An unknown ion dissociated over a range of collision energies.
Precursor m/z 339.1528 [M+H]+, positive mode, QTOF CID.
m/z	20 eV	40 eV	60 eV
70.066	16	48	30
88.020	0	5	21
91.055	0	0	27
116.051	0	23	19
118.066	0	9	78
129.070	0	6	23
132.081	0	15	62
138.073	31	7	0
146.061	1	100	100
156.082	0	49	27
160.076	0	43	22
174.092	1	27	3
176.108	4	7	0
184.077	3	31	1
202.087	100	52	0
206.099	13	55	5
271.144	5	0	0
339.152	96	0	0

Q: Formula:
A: C17H20F2N2O3
Q: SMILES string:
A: O=C1Cc2cc(CCCC(=O)N3CCC(OC(F)F)C3)ccc2N1
Q: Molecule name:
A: 5-{4-[(3S)-3-(difluoromethoxy)pyrrolidin-1-yl]-4-oxobutyl}-2,3-dihydro-1H-indol-2-one
